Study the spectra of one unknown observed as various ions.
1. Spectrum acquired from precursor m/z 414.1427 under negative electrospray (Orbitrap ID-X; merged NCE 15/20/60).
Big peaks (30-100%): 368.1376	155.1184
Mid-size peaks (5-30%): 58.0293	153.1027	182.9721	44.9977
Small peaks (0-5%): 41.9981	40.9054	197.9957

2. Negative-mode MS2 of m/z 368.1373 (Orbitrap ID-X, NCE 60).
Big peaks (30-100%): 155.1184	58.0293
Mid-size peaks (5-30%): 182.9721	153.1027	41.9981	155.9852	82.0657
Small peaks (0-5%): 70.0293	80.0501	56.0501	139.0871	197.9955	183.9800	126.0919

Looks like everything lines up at 369.1445 from 414.1427 as [M+HCOO]-, 369.1446 from 368.1373 as [M-H]- neutral.
- From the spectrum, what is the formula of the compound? C17H24ClN3O4
- Peak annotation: from the [M-H]- precursor, 155.1184 C8H15N2O-, 153.1027 C8H13N2O-, 82.0657 C5H8N-, 58.0293 C2H4NO-, 41.9981 CNO-
- Structural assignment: COc1cc(NC(=O)N2CCCC(CNC(C)=O)C2)c(OC)cc1Cl
